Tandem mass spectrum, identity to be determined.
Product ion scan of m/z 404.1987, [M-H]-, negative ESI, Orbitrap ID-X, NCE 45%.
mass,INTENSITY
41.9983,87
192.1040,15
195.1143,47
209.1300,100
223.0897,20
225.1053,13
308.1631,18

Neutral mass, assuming [M-H]-: 404.1987 + 1.0073 = 405.2060 Da.
42 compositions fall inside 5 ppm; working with C21H28FN3O4 (-1.0 ppm; RDBE 9).
Peak-by-peak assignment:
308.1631 C15H22N3O4-, loss of C6H5F
225.1053 C11H14FN2O2-, loss of C10H13NO2
223.0897 C11H12FN2O2-, loss of C10H15NO2
209.1300 C11H17N2O2-, loss of C10H10FNO2
195.1143 C10H15N2O2-, loss of C11H12FNO2
41.9983 CNO-, loss of C20H27FN2O3; cyanate
Cleaved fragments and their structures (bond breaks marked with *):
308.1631 *C(O)C(C)NC(=O)CN1C(=O)NC2(CC(C)CC(C)C2)C1=O
225.1053 *N(*)CC(=O)NC(C)C(O)c1ccc(F)cc1
223.0897 *N(*)CC(=O)NC(C)C(O)c1ccc(F)cc1
209.1300 *CN1C(=O)NC2(CC(C)CC(C)C2)C1=O
Spectrum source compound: CC1CC(C)CC2(C1)NC(=O)N(CC(=O)NC(C)C(O)c1ccc(F)cc1)C2=O, C21H28FN3O4.
